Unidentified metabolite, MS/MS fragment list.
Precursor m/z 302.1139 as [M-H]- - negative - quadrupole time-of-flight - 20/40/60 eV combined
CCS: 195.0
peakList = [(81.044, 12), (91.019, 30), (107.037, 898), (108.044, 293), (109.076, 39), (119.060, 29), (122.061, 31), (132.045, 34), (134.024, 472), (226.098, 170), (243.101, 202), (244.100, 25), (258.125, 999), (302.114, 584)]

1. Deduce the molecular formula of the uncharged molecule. C15H17N3O4
2. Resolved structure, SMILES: COc1cc(C(=O)O)ccc1NC(=O)CCc1cnn(C)c1
